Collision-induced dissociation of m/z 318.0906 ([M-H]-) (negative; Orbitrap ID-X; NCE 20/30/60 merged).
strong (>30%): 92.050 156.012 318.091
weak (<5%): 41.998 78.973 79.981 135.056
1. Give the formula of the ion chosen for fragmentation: C15H16N3O3S-
2. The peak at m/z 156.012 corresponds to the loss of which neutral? C9H10N2O
3. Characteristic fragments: 41.998 = cyanate
4. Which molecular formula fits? C15H17N3O3S
5. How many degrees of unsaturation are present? 9
6. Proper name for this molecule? N-(2-Benzenesulfonylamino-ethyl)-6-methyl-nicotinamide
7. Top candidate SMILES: Cc1ccc(C(=O)NCCNS(=O)(=O)c2ccccc2)cn1
